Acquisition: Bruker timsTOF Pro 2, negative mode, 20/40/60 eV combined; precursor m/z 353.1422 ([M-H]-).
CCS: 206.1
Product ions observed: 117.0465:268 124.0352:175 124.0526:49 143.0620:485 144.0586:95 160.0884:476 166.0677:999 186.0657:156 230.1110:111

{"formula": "C19H19FN4O2", "smiles": "CC(NC(=O)N1CCOc2cccc(F)c2C1)c1nc2ccccc2[nH]1"}
